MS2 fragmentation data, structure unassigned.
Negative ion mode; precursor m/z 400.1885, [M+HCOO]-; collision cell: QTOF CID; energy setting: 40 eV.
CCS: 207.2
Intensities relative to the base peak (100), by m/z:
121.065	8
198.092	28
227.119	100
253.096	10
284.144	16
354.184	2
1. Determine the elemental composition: C20H25N3O3
2. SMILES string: OC1(C)CCN(C(=O)NCc2ccnc(Oc3cccc(C)c3C)c2)C1
